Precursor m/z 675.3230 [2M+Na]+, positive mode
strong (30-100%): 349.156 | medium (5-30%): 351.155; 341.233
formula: C16H26N2O3S
instrument: Bruker timsTOF Pro 2
collision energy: stepped 20/40/60 eV
ccs: 258.9
